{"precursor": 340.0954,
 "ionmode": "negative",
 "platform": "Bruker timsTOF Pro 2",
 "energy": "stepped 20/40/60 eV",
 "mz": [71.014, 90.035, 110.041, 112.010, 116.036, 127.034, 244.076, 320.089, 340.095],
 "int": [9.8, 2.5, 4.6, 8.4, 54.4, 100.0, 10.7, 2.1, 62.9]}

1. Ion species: [M-H]-
2. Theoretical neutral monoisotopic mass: 341.1021
3. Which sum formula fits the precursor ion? C12H17F3N3O3S-
4. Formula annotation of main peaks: 244.076 C9H14N3O3S-; 127.034 C5H7N2S-; 116.036 C4H6NO3-; 112.010 C4H4N2S-; 71.014 C3H3O2-
5. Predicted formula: C12H18F3N3O3S
6. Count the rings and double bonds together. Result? 4
7. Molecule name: 3-[(2S)-2,3-dihydroxypropyl]-1-(4,5-dimethyl-1,3-thiazol-2-yl)-3-(3,3,3-trifluoropropyl)urea
8. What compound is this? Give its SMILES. Cc1nc(NC(=O)N(CCC(F)(F)F)CC(O)CO)sc1C
